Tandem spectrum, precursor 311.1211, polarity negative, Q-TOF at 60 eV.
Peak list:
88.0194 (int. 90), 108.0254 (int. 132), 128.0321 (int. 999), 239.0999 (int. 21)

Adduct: [M-H]-
Formula: C15H18F2N2O3
Smiles: O=C(O)CCN1CCCCC1C(=O)Nc1cc(F)cc(F)c1
